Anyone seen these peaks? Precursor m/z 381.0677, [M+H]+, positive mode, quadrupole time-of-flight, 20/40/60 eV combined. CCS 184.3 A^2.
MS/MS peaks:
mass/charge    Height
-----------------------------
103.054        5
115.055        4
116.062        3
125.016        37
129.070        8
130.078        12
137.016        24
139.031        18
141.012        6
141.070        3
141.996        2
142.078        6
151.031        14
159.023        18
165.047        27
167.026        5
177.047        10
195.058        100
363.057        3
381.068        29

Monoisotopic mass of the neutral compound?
380.0598
Give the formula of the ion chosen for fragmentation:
C17H18ClN2O4S+
Major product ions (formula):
195.058 C11H12ClO+; 177.047 C11H10Cl+; 165.047 C10H10Cl+; 151.031 C9H8Cl+; 139.031 C8H8Cl+; 137.016 C8H6Cl+; 130.078 C10H10+; 125.016 C7H6Cl+
Peak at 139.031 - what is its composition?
C8H8Cl+
If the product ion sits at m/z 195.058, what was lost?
C6H6N2O3S
List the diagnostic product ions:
125.016 = chlorobenzyl
Neutral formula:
C17H17ClN2O4S
Unsaturation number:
10
Which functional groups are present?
carboxylic acid; amide; benzene ring; thiazole; aryl chloride
Structural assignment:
O=C(O)c1csc(CNC(=O)C2(c3ccc(Cl)cc3)CCOCC2)n1
Which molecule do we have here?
2-({[4-(4-chlorophenyl)oxan-4-yl]formamido}methyl)-1,3-thiazole-4-carboxylic acid
